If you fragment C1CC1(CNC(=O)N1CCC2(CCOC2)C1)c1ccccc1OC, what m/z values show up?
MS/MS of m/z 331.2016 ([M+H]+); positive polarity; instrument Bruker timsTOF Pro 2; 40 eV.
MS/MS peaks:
77.039,29 <C6H5+>;81.070,52 <C6H9+>;83.086,24 <C6H11+>;91.055,74 <C7H7+>;93.071,69 <C7H9+>;105.071,59 <C8H9+>;107.050,24 <C7H7O+>;111.081,73 <C7H11O+>;121.066,26 <C8H9O+>;124.077,28 <C7H10NO+>;
126.056,59 <C6H8NO2+>;133.066,27 <C9H9O+>;146.073,51 <C10H10O+>;154.087,48 <C8H12NO2+>;161.097,100 <C11H13O+>;171.114,31 <C8H15N2O2+>
Collision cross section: 180.5
